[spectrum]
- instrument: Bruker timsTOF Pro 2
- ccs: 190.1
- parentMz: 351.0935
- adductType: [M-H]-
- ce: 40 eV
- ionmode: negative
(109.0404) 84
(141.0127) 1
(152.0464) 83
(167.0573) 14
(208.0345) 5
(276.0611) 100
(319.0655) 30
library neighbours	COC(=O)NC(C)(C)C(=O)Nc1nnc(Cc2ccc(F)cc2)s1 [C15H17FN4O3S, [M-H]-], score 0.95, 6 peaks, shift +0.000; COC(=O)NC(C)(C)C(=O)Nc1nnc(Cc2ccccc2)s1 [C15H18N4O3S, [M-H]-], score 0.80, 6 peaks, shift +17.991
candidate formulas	C15H17FN4O3S (+0.7 ppm), C12H18F2N4O4S (-2.6 ppm), C13H24Cl2F2O4 (-3.4 ppm), C18H16N4O2S (+3.9 ppm); 106 CHNOPSFCl formulas within 10 ppm
formula	C15H17FN4O3S
fragments	319.0655 C14H12FN4O2S-, 276.0611 C13H11FN3OS-, 109.0404 C5H5N2O-
rdbe	9
groups	amide, methoxy, carbamate, benzene ring, aryl fluoride
smiles	C(=O)(Nc1nnc(Cc2cccc(F)c2)s1)C(C)(C)NC(=O)OC
